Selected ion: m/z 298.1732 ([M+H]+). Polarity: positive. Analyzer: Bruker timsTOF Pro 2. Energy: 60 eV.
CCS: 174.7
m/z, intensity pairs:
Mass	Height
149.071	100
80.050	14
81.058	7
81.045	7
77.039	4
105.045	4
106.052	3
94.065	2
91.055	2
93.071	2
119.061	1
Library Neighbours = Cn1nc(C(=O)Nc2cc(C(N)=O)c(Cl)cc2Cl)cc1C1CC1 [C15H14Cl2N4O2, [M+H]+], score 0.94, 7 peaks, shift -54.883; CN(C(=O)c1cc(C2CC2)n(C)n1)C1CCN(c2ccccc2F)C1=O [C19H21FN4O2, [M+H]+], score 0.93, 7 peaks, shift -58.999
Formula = C15H21F2N3O
Fragments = 149.071 C8H9N2O+; 105.045 C6H5N2+; 81.058 C5H7N+
Smiles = Cn1nc(C(=O)NC2CCC(C(F)F)CC2)cc1C1CC1
